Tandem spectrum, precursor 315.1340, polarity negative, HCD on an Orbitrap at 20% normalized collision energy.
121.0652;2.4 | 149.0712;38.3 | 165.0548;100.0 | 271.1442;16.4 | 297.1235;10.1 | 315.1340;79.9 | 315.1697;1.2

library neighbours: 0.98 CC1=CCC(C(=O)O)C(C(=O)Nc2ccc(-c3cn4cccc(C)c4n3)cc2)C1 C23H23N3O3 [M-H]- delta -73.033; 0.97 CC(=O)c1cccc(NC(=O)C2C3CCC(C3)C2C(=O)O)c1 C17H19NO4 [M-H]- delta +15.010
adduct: [M-H]-
formula: C17H20N2O4
fragments: 297.1235 C17H17N2O3-; 271.1442 C16H19N2O2-; 165.0548 C9H9O3-; 149.0712 C8H9N2O-
rdbe: 9
smiles: O=C(Nc1ccc(NC(C)=O)cc1)C1CC(C)=CCC1C(=O)O
name: 6-[(4-acetamidophenyl)carbamoyl]-4-methylcyclohex-3-ene-1-carboxylic acid
